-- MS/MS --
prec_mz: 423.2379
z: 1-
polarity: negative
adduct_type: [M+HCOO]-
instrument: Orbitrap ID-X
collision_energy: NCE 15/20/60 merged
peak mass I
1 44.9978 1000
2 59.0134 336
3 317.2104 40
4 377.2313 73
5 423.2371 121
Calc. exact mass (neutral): 378.2406. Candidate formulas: C23H35FOS (+1.1 ppm), C16H27FN10 (-1.9 ppm), C22H34O5 (-2.5 ppm), C15H34N6O3S (-4.3 ppm), C23H38S2 (-4.7 ppm); 14 CHNOPSFCl formulas within 5 ppm. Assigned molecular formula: C22H34O5. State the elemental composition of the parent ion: C23H35O7-. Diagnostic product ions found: 59.0134 = acetate or sugar cross-ring ion. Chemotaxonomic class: Terpene lactones. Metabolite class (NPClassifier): Terpenoids / Diterpenoids. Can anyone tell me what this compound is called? vitexilactone. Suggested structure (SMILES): CC(=O)OC1CC(C)C(O)(CCC2=CC(=O)OC2)C2(C)CCCC(C)(C)C12.
